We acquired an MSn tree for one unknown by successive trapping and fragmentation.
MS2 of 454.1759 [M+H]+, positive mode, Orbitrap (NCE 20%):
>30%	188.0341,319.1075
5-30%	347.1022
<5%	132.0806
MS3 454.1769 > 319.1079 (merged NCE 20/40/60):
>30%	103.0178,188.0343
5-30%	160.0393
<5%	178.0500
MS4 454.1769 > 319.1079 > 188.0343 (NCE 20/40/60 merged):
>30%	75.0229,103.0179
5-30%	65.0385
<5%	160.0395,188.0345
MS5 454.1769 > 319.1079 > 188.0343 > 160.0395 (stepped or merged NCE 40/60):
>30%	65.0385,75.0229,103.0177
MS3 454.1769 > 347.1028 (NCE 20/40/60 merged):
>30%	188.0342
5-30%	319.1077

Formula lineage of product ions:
C27H24N3O4+ -(C8H9NO)-> C19H15N2O3+ -(C9H9N)-> C10H6NO3+ -(CO)-> C9H6NO2+
C27H24N3O4+ -(C7H9N)-> C20H15N2O4+
Give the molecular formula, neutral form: C27H23N3O4. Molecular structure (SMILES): Cc1ccccc1NC(=O)C1CCc2ccccc2N1C(=O)c1ccc2c(c1)C(=O)N(C)C2=O.
